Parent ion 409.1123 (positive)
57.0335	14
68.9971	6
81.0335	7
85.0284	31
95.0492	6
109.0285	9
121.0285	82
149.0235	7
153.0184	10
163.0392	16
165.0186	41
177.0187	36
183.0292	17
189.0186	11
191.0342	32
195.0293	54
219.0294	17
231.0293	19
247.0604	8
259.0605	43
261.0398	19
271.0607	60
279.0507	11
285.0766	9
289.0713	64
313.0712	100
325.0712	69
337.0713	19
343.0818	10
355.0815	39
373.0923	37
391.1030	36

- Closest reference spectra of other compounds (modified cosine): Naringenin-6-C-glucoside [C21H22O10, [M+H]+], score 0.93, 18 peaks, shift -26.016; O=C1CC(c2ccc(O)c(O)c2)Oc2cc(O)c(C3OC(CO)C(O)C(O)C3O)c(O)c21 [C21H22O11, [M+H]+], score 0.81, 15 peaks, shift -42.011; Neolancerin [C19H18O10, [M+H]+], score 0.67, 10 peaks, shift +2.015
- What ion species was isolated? [M+H]+
- Formulas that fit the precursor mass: C19H20O10 (-1.5 ppm), C22H21N2O2PS (-2.7 ppm), C23H20O5S (+4.6 ppm), C16H12F4N8O (-4.9 ppm), C10H20ClF3N8O2S (-5.0 ppm); 110 CHNOPSFCl formulas within 5 ppm
- Elemental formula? C19H20O10
- For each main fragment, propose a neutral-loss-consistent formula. 325.0712 C18H13O6+, 313.0712 C17H13O6+, 289.0713 C15H13O6+, 271.0607 C15H11O5+, 259.0605 C14H11O5+, 195.0293 C9H7O5+, 165.0186 C8H5O4+, 121.0285 C7H5O2+
- What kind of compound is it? Organooxygen compounds / Carbohydrates and carbohydrate conjugates
- Where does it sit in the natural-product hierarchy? Polyketides; Phloroglucinols; Acyl phloroglucinols
- Structure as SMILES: O=C(c1ccc(O)cc1)c1c(O)cc(O)c(C2OC(CO)C(O)C(O)C2O)c1O
- Name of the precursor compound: Iriflophenone 3-C-glucoside
- In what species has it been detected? Aquilaria sinensis
- Which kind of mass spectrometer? Orbitrap ID-X
- Which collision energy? merged NCE 15/20/60
